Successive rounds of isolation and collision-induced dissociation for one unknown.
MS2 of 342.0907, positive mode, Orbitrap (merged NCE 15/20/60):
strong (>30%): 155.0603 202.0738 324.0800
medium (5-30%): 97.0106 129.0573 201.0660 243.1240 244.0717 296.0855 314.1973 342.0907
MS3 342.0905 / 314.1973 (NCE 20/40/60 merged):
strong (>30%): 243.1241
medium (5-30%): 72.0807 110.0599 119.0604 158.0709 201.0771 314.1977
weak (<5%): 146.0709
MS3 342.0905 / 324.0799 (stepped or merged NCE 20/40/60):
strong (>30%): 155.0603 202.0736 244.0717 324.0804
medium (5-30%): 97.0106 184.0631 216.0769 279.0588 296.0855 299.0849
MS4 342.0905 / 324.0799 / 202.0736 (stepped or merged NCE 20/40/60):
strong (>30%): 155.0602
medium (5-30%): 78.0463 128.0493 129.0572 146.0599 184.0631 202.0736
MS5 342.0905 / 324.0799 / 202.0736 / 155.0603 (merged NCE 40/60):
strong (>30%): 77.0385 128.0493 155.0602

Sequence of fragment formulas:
C17H16N3O3S+, minus H2O gives C17H14N3O2S+, minus C6H4NS gives C11H10N2O2+, minus CH3O2 gives C10H7N2+
Question: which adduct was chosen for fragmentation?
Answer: [M+H]+
Question: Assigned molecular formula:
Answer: C17H15N3O3S
Question: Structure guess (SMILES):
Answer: O=C(Cc1cccs1)NCc1cccc(-n2ccc(C(=O)O)n2)c1
